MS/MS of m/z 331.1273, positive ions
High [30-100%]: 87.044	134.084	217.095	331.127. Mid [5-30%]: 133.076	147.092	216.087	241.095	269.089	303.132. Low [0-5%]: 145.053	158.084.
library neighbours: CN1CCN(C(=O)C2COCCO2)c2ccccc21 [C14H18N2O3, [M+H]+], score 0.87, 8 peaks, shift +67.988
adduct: [M+H]+
neutral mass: 330.1191
formula: C15H17F3N2O3
fragments: 217.095 C10H12F3N2+, 134.084 C8H10N2+, 87.044 C4H7O2+
smiles: N1(C(=O)C2COCCO2)CCN(CC(F)(F)F)c2ccccc21
instrument: Bruker timsTOF Pro 2
collision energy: stepped 20/40/60 eV
ccs: 165.5
